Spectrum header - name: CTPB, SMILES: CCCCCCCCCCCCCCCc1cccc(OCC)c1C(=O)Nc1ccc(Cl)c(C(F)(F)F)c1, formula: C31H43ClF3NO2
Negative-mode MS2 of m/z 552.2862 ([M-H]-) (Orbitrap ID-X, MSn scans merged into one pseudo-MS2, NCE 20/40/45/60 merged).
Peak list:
[41.9983, 5] CNO-
[106.0422, 28]
[113.9984, 2]
[119.0500, 8] C8H7O-
[136.0003, 2]
[156.0064, 2] C7HF3N-
[184.0012, 3] C8HF3NO-
[193.9986, 100] C7H4ClF3N-
[199.9714, 6] C8HClF2NO-
[219.9776, 45] C8H2ClF3NO-
[303.2679, 61] C21H35O-
[524.2531, 26] C29H38ClF3NO2-
[552.2839, 65] C31H42ClF3NO2-
